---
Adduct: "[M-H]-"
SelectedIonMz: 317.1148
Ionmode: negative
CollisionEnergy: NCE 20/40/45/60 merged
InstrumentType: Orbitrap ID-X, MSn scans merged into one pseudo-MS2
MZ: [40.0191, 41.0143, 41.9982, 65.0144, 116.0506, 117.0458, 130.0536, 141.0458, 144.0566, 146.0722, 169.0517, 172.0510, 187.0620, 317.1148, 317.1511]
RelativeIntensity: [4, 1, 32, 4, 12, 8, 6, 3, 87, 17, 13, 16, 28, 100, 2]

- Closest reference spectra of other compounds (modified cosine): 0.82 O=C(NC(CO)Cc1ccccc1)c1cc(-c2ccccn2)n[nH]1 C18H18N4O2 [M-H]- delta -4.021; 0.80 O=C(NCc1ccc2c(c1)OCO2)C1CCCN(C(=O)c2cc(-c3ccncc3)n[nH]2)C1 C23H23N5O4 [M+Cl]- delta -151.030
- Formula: C17H14N6O
- Structure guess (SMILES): O=C(NCc1nc2ccccc2[nH]1)c1cc(-c2ccncc2)n[nH]1
